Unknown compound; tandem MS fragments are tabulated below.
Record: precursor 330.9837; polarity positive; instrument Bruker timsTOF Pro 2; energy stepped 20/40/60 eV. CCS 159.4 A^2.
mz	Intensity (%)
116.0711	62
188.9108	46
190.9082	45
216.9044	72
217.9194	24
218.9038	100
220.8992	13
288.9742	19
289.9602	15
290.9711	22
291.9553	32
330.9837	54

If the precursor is [M+H]+, then M = 330.9837 - 1.0073 = 329.9764 Da.
Allowing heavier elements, C12H12BrClN2O2 fits at -2.0 ppm (RDBE 7).
MS2 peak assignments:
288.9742 C10H11BrClN2O+, loss of ketene (C2H2O)
216.9044 C7H3BrClO+, loss of C5H10N2O
188.9108 C6H3BrCl+, loss of C6H10N2O2
The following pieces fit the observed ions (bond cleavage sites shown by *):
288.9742 *N1CC(NC(=O)c2cccc(Br)c2Cl)C1
216.9044 *C(=O)c1cccc(Br)c1Cl
188.9108 *c1cccc(Br)c1Cl
The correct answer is N-(1-acetylazetidin-3-yl)-3-bromo-2-chlorobenzamide, C12H12BrClN2O2, SMILES CC(=O)N1CC(NC(=O)c2cccc(Br)c2Cl)C1.
